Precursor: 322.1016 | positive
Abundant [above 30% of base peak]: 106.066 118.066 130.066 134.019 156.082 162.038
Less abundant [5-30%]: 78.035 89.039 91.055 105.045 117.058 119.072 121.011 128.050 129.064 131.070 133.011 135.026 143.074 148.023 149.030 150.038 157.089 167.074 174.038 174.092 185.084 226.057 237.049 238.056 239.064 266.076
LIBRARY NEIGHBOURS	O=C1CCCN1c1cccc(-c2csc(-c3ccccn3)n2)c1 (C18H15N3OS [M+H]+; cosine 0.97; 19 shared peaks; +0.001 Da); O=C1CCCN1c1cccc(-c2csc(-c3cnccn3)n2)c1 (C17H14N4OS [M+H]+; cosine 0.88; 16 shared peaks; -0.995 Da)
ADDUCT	[M+H]+
FORMULA	C18H15N3OS
SMILES	O=C1CCCN1c1cccc(-c2csc(-c3cccnc3)n2)c1
INSTRUMENT	Bruker timsTOF Pro 2
COLLISION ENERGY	60 eV
CCS	174.0
